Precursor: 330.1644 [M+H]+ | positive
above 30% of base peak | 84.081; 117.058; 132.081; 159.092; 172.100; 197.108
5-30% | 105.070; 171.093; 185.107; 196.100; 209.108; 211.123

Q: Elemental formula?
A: C18H23N3OS
Q: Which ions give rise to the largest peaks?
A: 197.108 C13H13N2+; 159.092 C10H11N2+; 117.058 C8H7N+
Q: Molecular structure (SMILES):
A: CSCC(=O)N1CCCCC1c1nc(-c2ccc(C)cc2)c[nH]1
Q: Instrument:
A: Bruker timsTOF Pro 2
Q: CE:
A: 60 eV
Q: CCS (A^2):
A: 181.4
